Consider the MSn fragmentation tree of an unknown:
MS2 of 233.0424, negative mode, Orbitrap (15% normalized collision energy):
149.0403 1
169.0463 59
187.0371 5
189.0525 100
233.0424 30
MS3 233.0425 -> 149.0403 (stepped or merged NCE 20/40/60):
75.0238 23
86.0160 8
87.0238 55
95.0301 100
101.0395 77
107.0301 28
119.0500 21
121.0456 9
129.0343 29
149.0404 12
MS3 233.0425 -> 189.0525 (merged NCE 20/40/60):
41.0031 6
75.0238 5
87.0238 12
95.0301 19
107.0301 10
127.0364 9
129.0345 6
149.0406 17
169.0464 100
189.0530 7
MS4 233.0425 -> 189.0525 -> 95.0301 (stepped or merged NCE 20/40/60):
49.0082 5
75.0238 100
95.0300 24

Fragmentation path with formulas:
C10H8F3O3- -(CH2F2O2)-> C9H6FO-
C10H8F3O3- -(CO2)-> C9H8F3O-
1. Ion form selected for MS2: [M-H]-
2. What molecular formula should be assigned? C10H9F3O3
3. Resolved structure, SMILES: C(F)(F)(F)c1cccc(C(C)(O)C(=O)O)c1
